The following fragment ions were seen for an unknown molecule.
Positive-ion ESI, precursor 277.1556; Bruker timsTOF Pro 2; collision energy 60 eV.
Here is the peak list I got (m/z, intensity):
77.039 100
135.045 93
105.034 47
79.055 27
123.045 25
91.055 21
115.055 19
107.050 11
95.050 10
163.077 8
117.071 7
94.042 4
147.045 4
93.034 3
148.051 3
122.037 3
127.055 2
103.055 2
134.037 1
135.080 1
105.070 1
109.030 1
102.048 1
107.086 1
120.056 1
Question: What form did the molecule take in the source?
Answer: [M+H]+
Question: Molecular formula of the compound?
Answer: C15H20N2O3
Question: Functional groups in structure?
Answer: lactam; secondary amine; benzene ring
Question: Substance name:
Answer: 3-{[(3,4-dihydro-2H-1,5-benzodioxepin-6-yl)methyl]amino}piperidin-2-one
Question: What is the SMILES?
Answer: O=C1NCCCC1NCc1cccc2c1OCCCO2
